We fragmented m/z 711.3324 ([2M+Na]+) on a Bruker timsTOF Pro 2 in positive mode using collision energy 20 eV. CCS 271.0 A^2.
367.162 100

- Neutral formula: C17H23F3N2O2
- Rings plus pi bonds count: 6
